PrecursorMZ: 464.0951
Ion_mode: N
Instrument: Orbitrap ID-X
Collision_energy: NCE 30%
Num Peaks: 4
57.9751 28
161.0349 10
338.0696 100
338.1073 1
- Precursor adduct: [M-H]-
- What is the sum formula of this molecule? C23H20ClN5O2S
- Major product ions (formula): 338.0696 C18H13ClN3O2-, 161.0349 C8H5N2O2-
- How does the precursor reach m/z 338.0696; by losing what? C5H6N2S
- Can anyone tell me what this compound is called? N-(3-{[2-(5-CHLORO-1H-INDOL-3-YL)ETHYL]CARBAMOYL}PHENYL)-5-CYCLOPROPYL-1,3,4-THIADIAZOLE-2-CARBOXAMIDE
- Compound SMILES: O=C(NCCc1c[nH]c2ccc(Cl)cc12)c1cccc(NC(=O)c2nnc(C3CC3)s2)c1
